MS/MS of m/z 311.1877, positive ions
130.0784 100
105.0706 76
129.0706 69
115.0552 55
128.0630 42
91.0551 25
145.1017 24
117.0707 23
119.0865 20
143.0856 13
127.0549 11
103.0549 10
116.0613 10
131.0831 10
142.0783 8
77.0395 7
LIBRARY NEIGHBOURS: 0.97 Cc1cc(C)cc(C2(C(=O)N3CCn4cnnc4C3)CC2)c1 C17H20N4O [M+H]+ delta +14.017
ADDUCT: [M+H]+
NEUTRAL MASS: 310.1794
CANDIDATE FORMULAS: C18H22N4O (+3.4 ppm), C18H30S2 (+4.9 ppm), C15H32ClO2P (-7.8 ppm); 22 CHNOPSFCl formulas within 10 ppm
FORMULA: C18H22N4O
SMILES: Cc1cc(C)cc(C2(C(=O)N3CCn4nc(C)nc4C3)CC2)c1
INSTRUMENT: Bruker timsTOF Pro 2
COLLISION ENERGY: 60 eV
CCS: 171.5
